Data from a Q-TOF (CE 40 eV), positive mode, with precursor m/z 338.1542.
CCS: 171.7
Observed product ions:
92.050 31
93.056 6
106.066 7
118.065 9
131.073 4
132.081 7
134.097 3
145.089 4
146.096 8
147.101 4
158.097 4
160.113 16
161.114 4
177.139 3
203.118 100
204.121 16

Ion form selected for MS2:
[M+H]+
Identify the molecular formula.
C16H23N3O3S
Structure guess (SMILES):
O=C(NC1CCS(=O)(=O)C1)N1CCC(Cc2cccnc2)CC1
